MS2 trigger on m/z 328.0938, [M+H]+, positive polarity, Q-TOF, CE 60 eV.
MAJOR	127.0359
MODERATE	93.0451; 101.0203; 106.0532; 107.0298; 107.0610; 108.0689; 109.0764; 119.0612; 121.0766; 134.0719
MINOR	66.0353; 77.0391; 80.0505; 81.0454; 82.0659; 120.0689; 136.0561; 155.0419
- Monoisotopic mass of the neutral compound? 327.0853
- MolecularFormula: C14H15F2N3O2S
- Fragment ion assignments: 127.0359 C7H5F2+, 109.0764 C6H9N2+, 93.0451 C5H5N2+
- Unsaturation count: 8
- Structure, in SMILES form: Cc1nccnc1CCNS(=O)(=O)c1ccc(C(F)F)cc1
